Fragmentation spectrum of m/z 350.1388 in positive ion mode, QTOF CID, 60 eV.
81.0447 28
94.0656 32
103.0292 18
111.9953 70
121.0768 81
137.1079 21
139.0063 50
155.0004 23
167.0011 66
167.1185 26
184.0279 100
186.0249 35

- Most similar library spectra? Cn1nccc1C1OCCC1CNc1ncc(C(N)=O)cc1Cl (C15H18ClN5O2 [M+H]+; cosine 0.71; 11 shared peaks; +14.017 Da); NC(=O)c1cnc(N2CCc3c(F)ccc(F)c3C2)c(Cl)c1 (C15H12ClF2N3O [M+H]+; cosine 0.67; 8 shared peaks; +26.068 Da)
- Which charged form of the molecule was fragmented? [M+H]+
- Molecular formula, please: C16H20ClN5O2
- Annotate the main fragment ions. 184.0279 C7H7ClN3O+; 121.0768 C7H9N2+; 111.9953 C5H3ClN+
- Please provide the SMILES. CCn1nccc1C1OCCC1CNc1ncc(C(N)=O)cc1Cl
